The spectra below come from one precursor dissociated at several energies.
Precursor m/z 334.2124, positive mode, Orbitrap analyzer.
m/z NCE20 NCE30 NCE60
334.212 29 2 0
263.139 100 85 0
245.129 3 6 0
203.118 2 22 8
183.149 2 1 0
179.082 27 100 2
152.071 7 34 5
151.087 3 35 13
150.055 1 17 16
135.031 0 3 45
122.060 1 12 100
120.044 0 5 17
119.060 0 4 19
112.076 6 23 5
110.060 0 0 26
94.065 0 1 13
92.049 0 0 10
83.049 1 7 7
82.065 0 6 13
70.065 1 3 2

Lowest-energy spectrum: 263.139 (C14H19N2O3+) on top. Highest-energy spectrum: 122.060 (C7H8NO+) on top.
{"adduct": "[M+H]+", "fragments": "263.139 C14H19N2O3+; 203.118 C12H15N2O+; 179.082 C9H11N2O2+; 152.071 C8H10NO2+; 151.087 C8H11N2O+; 150.055 C8H8NO2+; 135.031 C7H5NO2+; 122.060 C7H8NO+", "formula": "C18H27N3O3", "smiles": "O=C(OC)C(c1cccnc1)N1CCC(CO)(NCC2CC2)CC1"}
